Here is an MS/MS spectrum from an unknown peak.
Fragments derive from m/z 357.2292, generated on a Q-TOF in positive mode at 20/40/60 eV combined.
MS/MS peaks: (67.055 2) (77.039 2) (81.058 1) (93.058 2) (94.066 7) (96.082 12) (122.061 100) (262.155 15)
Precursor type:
[M+H]+
Monoisotopic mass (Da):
356.2212
Molecular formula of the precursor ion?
C20H29N4O2+
Assigned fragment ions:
262.155 C14H20N3O2+; 122.061 C7H8NO+; 96.082 C6H10N+
Fragment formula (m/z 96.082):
C6H10N+
What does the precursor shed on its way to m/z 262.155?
C6H9N
Best-fit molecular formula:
C20H28N4O2
What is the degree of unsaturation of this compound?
9
What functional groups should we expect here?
amide
Tentative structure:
Cc1ccn(C)c1C(=O)NC1CCC(NC(=O)c2c(C)ccn2C)CC1
Name:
N-[4-(1,3-dimethyl-1H-pyrrole-2-amido)cyclohexyl]-1,3-dimethyl-1H-pyrrole-2-carboxamide
